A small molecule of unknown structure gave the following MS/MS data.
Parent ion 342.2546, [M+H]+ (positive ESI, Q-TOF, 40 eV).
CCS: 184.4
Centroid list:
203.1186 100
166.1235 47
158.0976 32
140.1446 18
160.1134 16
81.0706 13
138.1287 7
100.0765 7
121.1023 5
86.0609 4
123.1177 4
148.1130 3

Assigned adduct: [M+H]+. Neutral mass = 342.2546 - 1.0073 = 341.2473 Da.
The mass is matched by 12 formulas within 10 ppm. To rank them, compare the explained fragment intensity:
C21H31N3O +1.8 ppm, 100%
C14H28FN9 +6.3 ppm, 65%
C11H29F2N9O +3.0 ppm, 50%
C16H31F4N3 +5.6 ppm, 46%
C18H32FN3O2 -1.6 ppm, 42%
C21H31N3O explains m/z 166.1235 as C10H16NO+, a fragment for which C14H28FN9 has no subformula.
The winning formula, C21H31N3O, shows a +1.8 ppm deviation and RDBE 8.
Product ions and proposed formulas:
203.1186 C12H15N2O+, loss of C9H17N
166.1235 C10H16NO+, loss of C11H16N2
160.1134 C11H14N+, loss of C10H18N2O
158.0976 C11H12N+, loss of C10H20N2O
140.1446 C9H18N+, loss of C12H14N2O
138.1287 C9H16N+, loss of C12H16N2O
81.0706 C6H9+, loss of C15H23N3O
Pieces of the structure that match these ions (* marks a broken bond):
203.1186 *C(=O)NCC1CCN(c2ccccc2)C1
166.1235 *C(=O)N1CCCC1C1CCCC1
160.1134 *CC1CCN(c2ccccc2)C1
158.0976 *CC1CCN(c2ccccc2)C1
Formula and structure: C21H31N3O; N(CC1CCN(c2ccccc2)C1)C(=O)N1CCCC1C1CCCC1
